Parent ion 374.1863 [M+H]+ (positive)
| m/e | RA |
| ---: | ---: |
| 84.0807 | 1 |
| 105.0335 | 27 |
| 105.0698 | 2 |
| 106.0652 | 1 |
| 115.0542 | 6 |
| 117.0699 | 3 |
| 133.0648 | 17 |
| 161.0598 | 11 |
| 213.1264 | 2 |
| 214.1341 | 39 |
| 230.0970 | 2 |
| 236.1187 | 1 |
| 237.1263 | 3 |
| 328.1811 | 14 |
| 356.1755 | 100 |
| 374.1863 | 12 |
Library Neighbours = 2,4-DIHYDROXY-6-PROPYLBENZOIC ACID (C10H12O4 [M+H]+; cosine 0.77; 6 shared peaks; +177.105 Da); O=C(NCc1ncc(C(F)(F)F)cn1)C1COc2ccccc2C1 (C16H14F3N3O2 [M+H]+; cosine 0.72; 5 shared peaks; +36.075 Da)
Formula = C23H23N3O2
Precursor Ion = C23H24N3O2+
Fragments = 356.1755 C23H22N3O+, 214.1341 C13H16N3+, 105.0335 C7H5O+
Neutral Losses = H2O (water) to 356.1755
Smiles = O=C(CCC(=O)c1ccccc1)Nc1ccccc1-c1cn2c(n1)CCCC2
Instrument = Orbitrap ID-X
Collision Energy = NCE 15/20/60 merged
